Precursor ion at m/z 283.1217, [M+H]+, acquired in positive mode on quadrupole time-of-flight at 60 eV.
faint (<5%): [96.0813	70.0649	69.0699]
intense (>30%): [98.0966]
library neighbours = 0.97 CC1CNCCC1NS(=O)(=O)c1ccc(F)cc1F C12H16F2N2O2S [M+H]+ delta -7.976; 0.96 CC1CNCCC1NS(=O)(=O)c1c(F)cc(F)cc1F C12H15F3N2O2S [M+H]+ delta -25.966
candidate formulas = C12H18N4O2S (-2.2 ppm), C11H22O6S (+2.5 ppm), C14H19ClN2O2 (+3.3 ppm), C20H14N2 (-4.5 ppm), C10H23N2O3PS (-8.1 ppm); 27 CHNOPSFCl formulas within 10 ppm
formula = C14H19ClN2O2
rdbe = 6
smiles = COc1ccc(Cl)cc1NC(=O)C(C)N1CCCC1
